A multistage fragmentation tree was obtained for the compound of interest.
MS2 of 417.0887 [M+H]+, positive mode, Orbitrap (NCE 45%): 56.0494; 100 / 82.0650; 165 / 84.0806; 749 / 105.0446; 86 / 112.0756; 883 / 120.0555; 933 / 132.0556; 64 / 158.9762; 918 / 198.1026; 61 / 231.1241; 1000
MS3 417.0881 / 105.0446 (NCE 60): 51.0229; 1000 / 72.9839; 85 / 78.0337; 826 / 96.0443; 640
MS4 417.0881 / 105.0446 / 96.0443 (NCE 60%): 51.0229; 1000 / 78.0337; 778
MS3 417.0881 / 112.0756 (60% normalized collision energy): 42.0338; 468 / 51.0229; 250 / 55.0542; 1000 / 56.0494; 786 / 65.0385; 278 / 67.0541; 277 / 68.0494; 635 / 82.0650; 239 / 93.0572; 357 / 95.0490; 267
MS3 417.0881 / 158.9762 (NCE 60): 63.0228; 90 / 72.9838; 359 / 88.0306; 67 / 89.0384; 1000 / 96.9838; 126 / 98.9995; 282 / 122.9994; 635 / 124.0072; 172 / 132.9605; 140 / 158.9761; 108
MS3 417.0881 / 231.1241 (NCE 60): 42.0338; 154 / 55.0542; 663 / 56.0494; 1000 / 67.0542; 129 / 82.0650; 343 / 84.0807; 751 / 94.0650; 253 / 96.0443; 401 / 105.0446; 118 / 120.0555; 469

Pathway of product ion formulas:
C20H19Cl2N4O2+, minus C14H14Cl2N2O2 gives C6H5N2+
C20H19Cl2N4O2+, minus C14H9Cl2N3O gives C6H10NO+
C20H19Cl2N4O2+, minus C13H14N4O2 gives C7H5Cl2+
C20H19Cl2N4O2+, minus C8H4Cl2O gives C12H15N4O+
formula	C20H18Cl2N4O2
smiles	O=C(Cc1ccc(Cl)c(Cl)c1)N1CCC(c2nc(-c3ccccn3)no2)CC1
